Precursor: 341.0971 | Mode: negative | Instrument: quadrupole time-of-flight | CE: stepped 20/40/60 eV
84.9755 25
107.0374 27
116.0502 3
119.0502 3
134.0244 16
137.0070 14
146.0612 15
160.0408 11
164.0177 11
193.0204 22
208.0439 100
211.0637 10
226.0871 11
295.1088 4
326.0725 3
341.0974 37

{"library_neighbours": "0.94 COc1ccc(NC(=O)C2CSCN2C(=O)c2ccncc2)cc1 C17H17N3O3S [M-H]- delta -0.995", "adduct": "[M-H]-", "formula": "C18H18N2O3S", "groups": "amide, methoxy, thioether, benzene ring", "smiles": "O=C(c1ccccc1)N1CSCC1C(=O)Nc1ccc(OC)cc1"}
